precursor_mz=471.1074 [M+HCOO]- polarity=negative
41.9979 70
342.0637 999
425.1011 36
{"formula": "C21H19ClN4O4", "fragments": "425.1011 C21H18ClN4O4-; 342.0637 C17H13ClN3O3-; 41.9979 CNO-", "class": "Organoheterocyclic compounds > Quinolines and derivatives > Quinoline carboxamides", "groups": "amide, methoxy, urea, benzene ring, pyridine, aryl chloride", "smiles": "COc1cc2nccc(Oc3ccc(NC(=O)NC4CC4)c(Cl)c3)c2cc1C(N)=O", "name": "Lenvatinib", "instrument": "Orbitrap ID-X", "collision_energy": "NCE 20%"}
